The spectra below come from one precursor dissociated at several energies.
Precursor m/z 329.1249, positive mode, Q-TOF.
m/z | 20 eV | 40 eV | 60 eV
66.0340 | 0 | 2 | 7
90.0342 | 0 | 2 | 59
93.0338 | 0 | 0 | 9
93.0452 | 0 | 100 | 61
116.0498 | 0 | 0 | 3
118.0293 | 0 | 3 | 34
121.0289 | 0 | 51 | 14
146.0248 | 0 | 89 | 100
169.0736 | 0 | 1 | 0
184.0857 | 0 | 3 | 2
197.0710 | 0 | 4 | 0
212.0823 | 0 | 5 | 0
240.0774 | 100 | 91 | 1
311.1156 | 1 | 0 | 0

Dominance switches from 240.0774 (C13H10N3O2+) to 146.0248 (C8H4NO2+) across the collision energy range.
Anyone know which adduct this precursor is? [M+H]+
Fragmentation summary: 240.0774 C13H10N3O2+, 146.0248 C8H4NO2+, 118.0293 C7H4NO+, 93.0452 C5H5N2+, 90.0342 C6H4N+
Molecular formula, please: C16H16N4O4
Name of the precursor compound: 3-{[4-(2-methylpyrimidine-4-amido)phenyl]formamido}propanoic acid
Please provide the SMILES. Cc1nccc(C(=O)Nc2ccc(C(=O)NCCC(=O)O)cc2)n1
